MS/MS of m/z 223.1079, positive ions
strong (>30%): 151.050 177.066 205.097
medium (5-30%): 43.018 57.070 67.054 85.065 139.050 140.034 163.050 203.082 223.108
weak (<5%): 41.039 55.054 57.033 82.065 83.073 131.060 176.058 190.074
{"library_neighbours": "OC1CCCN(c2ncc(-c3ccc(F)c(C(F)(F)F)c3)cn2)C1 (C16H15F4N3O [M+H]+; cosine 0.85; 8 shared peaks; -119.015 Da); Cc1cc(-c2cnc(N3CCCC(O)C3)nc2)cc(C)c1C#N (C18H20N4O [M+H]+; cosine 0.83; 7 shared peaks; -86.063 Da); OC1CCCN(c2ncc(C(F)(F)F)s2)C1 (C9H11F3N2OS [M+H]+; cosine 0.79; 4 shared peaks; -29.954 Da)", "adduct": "[M+H]+", "formula": "C11H14N2O3", "groups": "carboxylic acid; alcohol; pyridine; pyrrolidine", "smiles": "O=C(O)c1ccnc(N2CCCC2CO)c1", "instrument": "Orbitrap ID-X", "collision_energy": "NCE 45"}
